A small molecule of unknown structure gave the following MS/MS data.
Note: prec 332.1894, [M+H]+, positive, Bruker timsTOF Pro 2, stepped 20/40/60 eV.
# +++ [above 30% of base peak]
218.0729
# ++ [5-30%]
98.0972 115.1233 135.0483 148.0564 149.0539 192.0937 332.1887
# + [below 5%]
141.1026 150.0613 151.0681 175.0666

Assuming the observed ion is [M+H]+, M is 332.1894 - 1.0073 = 331.1821 Da.
Mass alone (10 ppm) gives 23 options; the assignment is C17H22FN5O, error +3.9 ppm, RDBE 9.
The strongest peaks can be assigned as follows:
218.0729 C11H9FN3O+, loss of C6H14N2
192.0937 C10H11FN3+, loss of C7H12N2O
175.0666 C10H8FN2+, loss of C7H15N3O
141.1026 C7H13N2O+, loss of C10H10FN3
115.1233 C6H15N2+, loss of C11H8FN3O
98.0972 C6H12N+, loss of C11H11FN4O
Fragments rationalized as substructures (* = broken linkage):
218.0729 *C(=O)Nc1cc(C)n(-c2cccc(F)c2)n1
192.0937 *Nc1cc(C)n(-c2cccc(F)c2)n1
175.0666 *c1cc(C)n(-c2cccc(F)c2)n1
141.1026 *C(=O)NC1CCN(C)CC1
Assigned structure Cc1cc(NC(=O)NC2CCN(C)CC2)nn1-c1cccc(F)c1; molecular formula C17H22FN5O.
